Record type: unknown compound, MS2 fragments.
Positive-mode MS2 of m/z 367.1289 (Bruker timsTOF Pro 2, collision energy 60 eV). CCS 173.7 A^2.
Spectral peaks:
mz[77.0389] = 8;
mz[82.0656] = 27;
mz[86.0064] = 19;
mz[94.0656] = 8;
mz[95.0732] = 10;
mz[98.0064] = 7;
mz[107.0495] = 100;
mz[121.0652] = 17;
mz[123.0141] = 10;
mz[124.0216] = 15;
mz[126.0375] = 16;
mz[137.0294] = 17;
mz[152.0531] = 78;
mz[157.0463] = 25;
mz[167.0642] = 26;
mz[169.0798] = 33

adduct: [M+H]+
neutral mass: 366.1214
precursor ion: C18H21F2N2O2S+
fragments: 169.0798 C8H13N2S+, 167.0642 C8H11N2S+, 152.0531 C8H10NS+, 107.0495 C7H7O+, 82.0656 C5H8N+
diagnostic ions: 107.0495 = hydroxybenzyl
formula: C18H20F2N2O2S
rdbe: 9
groups: amide, benzene ring, piperidine, thiazole
smiles: O=C(CCc1ccc(OC(F)F)cc1)N1CCC(c2nccs2)CC1
